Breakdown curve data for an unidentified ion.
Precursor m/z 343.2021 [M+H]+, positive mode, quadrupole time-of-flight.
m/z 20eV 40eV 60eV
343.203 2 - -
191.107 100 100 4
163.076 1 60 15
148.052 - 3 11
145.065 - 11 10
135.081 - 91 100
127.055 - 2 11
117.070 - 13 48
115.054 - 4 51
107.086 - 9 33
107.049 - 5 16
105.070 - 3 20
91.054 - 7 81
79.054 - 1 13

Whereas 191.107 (C12H15O2+) is the most intense fragment under gentle conditions, 135.081 (C9H11O+) prevails under harsh ones.
Fragments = 191.107 C12H15O2+; 163.076 C10H11O2+; 148.052 C9H8O2+; 145.065 C10H9O+; 135.081 C9H11O+; 127.055 C10H7+; 117.070 C9H9+; 115.054 C9H7+
Formula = C20H26N2O3
Name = [(5-ethoxy-2-methyl-2,3-dihydro-1-benzofuran-7-yl)methyl][(4,5,6,7-tetrahydro-1,2-benzoxazol-3-yl)methyl]amine
Smiles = CCOc1cc(CNCc2noc3c2CCCC3)c2c(c1)CC(C)O2
